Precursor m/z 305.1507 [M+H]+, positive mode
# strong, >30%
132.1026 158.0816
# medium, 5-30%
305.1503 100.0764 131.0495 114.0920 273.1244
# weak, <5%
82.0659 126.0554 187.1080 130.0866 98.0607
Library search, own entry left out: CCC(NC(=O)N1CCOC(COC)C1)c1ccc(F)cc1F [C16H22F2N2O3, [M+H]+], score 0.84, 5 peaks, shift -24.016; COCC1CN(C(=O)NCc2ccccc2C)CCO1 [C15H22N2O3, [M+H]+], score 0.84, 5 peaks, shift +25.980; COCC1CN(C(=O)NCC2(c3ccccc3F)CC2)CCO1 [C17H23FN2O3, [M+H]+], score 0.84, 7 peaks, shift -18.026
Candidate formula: C16H20N2O4
Inferred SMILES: c12ccccc1c(CNC(=O)N1CC(O)CC1COC)co2
Which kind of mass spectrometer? Bruker timsTOF Pro 2
CE: 20 eV
CCS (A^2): 173.2
